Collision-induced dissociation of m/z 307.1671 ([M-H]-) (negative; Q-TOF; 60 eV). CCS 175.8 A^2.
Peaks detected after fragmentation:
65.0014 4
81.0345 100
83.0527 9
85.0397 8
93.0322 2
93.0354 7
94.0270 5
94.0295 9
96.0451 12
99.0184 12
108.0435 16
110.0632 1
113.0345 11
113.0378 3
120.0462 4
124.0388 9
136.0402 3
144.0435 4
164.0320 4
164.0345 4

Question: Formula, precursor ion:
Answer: C16H23N2O4-
Question: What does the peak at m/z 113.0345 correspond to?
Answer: C4H5N2O2-
Question: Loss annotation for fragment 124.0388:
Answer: C10H17NO2
Question: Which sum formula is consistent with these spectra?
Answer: C16H24N2O4
Question: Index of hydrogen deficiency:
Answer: 6
Question: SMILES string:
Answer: Cc1occc1C(=O)NCC(=O)NCC1(O)CCCCCC1
